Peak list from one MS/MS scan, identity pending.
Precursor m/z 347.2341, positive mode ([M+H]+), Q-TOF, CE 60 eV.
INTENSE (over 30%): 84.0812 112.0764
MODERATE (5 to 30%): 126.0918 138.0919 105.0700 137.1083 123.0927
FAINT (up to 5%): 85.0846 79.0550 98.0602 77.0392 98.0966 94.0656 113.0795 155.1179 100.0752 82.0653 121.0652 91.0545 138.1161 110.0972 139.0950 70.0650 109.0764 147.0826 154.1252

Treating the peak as [M+H]+ leaves a neutral of 347.2341 - 1.0073 = 346.2268 Da.
Neutral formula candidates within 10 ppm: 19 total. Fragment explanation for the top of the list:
C20H30N2O3 +3.4 ppm, 96%
C14H31N6O2P +6.4 ppm, 97%
C13H27FN8O2 +7.9 ppm, 97%
Parsimony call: C20H30N2O3 (+3.4 ppm, RDBE 7) beats C14H31N6O2P, which covers the fragments equally but needs more heteroatom kinds.
Major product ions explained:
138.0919 C8H12NO+, loss of C12H19NO2
137.1083 C8H13N2+, loss of C12H18O3
126.0918 C7H12NO+, loss of C13H19NO2
123.0927 C7H11N2+, loss of C13H20O3
112.0764 C6H10NO+, loss of C14H21NO2
105.0700 C8H9+, loss of C12H22N2O3
98.0602 C5H8NO+, loss of C15H23NO2
84.0812 C5H10N+, loss of C15H21NO3; tetrahydropyridinium (piperidine type)
79.0550 C6H7+, loss of C14H24N2O3
Suggested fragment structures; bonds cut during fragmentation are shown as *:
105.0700 *c1c(C)cccc1C
84.0812 *C1CCCN(*)C1
The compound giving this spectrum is N-[2-(2,6-dimethylphenoxy)ethyl]-1-(2-methylpropanoyl)piperidine-3-carboxamide, C20H30N2O3, SMILES Cc1cccc(C)c1OCCNC(=O)C1CCCN(C(=O)C(C)C)C1.
